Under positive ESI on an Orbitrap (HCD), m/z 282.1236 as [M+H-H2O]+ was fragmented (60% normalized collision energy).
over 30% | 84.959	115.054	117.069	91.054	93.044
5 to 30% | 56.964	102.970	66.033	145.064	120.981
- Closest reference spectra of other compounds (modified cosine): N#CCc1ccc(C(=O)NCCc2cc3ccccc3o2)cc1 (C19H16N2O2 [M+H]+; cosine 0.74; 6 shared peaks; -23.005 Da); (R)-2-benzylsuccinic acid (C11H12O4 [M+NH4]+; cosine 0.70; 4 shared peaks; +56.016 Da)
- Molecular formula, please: C16H17N3O3
- Fragment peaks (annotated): 117.069 C9H9+; 115.054 C9H7+; 91.054 C7H7+
- Structure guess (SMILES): Cc1cc(C(=O)NCC(Cc2ccccc2)C(=O)O)ncn1
- Name: 2-benzyl-3-[(6-methylpyrimidin-4-yl)formamido]propanoic acid
